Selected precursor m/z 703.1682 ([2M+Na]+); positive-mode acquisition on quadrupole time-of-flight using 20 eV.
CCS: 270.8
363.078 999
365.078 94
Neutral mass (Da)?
340.0882
Molecular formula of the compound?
C18H16N2O3S
Q: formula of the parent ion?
C36H32N4NaO6S2+
